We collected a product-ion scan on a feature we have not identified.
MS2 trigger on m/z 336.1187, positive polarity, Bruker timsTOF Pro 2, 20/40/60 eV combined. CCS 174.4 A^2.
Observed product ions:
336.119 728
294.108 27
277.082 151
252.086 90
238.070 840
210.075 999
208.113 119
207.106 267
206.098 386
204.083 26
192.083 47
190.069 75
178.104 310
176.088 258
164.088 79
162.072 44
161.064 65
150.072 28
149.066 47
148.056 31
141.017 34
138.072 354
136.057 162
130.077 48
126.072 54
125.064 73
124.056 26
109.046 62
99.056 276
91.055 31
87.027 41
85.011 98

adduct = [M+H]+
formula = C16H18FN3O2S
groups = lactam, thioether, benzene ring, aryl fluoride
smiles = Cc1ccc(F)c(N2CCCC(SCc3noc(C)n3)C2=O)c1
